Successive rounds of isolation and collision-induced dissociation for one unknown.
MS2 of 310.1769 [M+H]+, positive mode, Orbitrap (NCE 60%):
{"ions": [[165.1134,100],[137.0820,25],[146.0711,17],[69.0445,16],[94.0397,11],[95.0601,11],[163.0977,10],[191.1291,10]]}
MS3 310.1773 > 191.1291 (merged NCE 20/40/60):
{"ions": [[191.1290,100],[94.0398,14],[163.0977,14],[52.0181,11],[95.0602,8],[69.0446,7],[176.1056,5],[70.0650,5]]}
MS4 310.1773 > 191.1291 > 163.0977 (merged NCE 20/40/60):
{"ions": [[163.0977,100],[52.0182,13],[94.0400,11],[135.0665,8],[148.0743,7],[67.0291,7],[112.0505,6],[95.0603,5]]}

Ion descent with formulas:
C16H20N7+ -(C6H5N3)-> C10H15N4+ -(C2H4)-> C8H11N4+
1. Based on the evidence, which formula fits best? C16H19N7
2. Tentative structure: CCNc1ccnc(N2CCN(c3cccnc3C#N)CC2)n1
3. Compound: 3-{4-[4-(ethylamino)pyrimidin-2-yl]piperazin-1-yl}pyridine-2-carbonitrile
